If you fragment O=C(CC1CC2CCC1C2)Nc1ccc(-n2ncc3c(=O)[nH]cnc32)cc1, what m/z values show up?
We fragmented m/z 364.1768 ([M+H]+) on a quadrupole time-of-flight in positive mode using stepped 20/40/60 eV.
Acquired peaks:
- 364.177 (1000),
- 173.083 (232),
- 228.089 (218),
- 201.078 (165),
- 95.086 (149),
- 109.102 (84),
- 67.055 (83),
- 174.077 (55),
- 146.072 (54),
- 184.051 (50),
- 226.073 (48),
- 156.056 (41),
- 337.166 (38),
- 270.099 (34),
- 309.171 (31),
- 134.071 (29)
